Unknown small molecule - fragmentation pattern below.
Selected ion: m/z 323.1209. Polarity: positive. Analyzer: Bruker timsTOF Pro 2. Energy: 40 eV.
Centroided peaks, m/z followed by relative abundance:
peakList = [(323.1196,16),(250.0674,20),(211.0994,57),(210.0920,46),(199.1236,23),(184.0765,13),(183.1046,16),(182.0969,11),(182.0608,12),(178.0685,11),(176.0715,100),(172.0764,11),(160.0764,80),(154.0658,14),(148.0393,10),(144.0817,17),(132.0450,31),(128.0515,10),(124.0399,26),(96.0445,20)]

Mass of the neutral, [M+H]+ basis: 323.1209 - 1.0073 = 322.1136 Da
formula_candidates=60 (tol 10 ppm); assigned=C16H16F2N2O3; error=+2.2 ppm; rdbe=9
The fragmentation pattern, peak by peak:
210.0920 C11H13FNO2+, loss of C5H4FNO
148.0393 C8H6NO2+, loss of C8H11F2NO
96.0445 C5H6NO+, loss of C11H11F2NO2
Bond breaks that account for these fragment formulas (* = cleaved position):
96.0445 *c1ocnc1CC
The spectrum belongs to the C16H16F2N2O3 compound CCc1ncoc1C(=O)N1CCCc2cccc(OC(F)F)c21.
